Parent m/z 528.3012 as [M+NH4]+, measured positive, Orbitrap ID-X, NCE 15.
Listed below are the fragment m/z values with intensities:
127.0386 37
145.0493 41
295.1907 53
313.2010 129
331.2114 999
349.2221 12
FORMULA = C23H42O12
GROUPS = ester, alcohol, glycoside, long alkyl chain
SMILES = CC(C)CCCCCCCC(=O)OCC1OC(OC2OC(CO)C(O)C(O)C2O)C(O)C(O)C1O
